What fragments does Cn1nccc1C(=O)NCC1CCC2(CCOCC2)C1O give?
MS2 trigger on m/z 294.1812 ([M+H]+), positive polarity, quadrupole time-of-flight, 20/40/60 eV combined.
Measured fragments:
77.040 <49>; 79.055 <85>; 83.061 <137>;
91.055 <132>; 93.071 <52>; 95.061 <29>;
105.071 <148>; 107.086 <239>; 109.040 <1000>;
121.102 <70>; 126.067 <216>; 133.102 <201>;
138.067 <313>; 151.113 <479>; 276.171 <640>;
294.182 <639>
